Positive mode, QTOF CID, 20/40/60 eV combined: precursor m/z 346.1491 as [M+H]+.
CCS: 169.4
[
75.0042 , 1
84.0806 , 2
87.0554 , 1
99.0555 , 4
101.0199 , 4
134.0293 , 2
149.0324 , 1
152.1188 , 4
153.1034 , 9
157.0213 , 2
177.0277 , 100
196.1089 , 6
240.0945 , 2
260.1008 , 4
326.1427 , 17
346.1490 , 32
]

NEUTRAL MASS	345.1413
CANDIDATE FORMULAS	C9H24FN7O2S2 (+0.4 ppm), C14H18F3N5O2 (+1.6 ppm), C11H20ClN9O2 (-3.0 ppm), C19H23NO3S (+5.7 ppm), C10H25Cl2N7O2 (-8.3 ppm); 56 CHNOPSFCl formulas within 10 ppm
FORMULA	C14H18F3N5O2
SMILES	Cn1cc(C(=O)N2CCCC(N3CCNC3=O)C2)c(C(F)(F)F)n1
